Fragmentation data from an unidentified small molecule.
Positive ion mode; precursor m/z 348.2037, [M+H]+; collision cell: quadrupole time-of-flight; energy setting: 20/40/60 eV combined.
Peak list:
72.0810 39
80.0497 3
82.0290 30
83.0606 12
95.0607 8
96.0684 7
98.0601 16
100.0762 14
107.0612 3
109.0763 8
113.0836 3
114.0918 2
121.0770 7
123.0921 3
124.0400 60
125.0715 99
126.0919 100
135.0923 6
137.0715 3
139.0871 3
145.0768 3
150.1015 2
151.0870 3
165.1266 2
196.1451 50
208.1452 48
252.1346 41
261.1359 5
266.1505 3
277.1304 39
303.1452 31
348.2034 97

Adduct [M+H]+ -> M = 348.2037 - 1.0073 = 347.1964 Da
Q: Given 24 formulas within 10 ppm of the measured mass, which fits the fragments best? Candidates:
C17H25N5O3 +2.0 ppm, 100%
C15H30N3O4P -2.8 ppm, 88%
C12H26ClN9O +4.4 ppm, 99%
C11H26N9O2P +4.9 ppm, 99%
C15H24F3N5O +9.0 ppm, 90%
On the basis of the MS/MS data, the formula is C17H25N5O3 (+2.0 ppm; 8 rings and double bonds).
What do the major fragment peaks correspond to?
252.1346 C12H18N3O3+, loss of C5H8N2
208.1452 C11H18N3O+, loss of C6H8N2O2
196.1451 C10H18N3O+, loss of C7H8N2O2
126.0919 C7H12NO+, loss of C10H14N4O2
125.0715 C6H9N2O+, loss of C11H17N3O2
124.0400 C6H6NO2+, loss of C11H20N4O
72.0810 C4H10N+, loss of C13H16N4O3
Compound: CCN1CCOC(CNC(=O)c2c(C)noc2C)C1c1ccnn1C; Formula: C17H25N5O3
